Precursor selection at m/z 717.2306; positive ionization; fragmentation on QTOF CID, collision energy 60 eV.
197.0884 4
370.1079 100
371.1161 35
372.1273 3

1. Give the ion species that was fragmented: [2M+Na]+
2. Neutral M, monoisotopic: 347.1191
3. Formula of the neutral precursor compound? C18H21NO4S
